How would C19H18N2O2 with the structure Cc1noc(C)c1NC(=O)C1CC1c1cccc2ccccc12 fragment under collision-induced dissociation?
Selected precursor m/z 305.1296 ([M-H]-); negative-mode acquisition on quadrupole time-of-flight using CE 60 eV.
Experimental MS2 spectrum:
Intense: m/z 123.021 / 165.070 / 109.040
Moderate: m/z 220.080 / 138.049 / 193.066 / 96.033 / 123.033 / 93.034 / 151.053
CCS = 178.1
